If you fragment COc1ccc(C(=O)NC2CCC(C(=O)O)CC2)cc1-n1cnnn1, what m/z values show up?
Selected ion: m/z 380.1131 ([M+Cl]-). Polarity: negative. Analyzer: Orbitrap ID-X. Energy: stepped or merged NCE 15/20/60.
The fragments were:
132.032[0.26]
135.019[0.03]
159.055[0.02]
160.027[0.03]
202.061[0.21]
228.077[0.12]
256.108[0.23]
301.106[0.03]
302.114[0.03]
316.130[0.28]
330.121[0.03] "C15H16N5O4-"
344.136[1.00] "C16H18N5O4-"
380.113[0.04]
